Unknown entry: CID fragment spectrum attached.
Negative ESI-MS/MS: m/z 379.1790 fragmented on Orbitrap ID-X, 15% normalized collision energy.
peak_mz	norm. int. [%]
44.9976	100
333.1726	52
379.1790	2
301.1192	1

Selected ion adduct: [M+HCOO]-. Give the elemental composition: C20H22N4O. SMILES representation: Cc1ccccc1CCC(=O)NCc1cncc(-c2ccnn2C)c1.
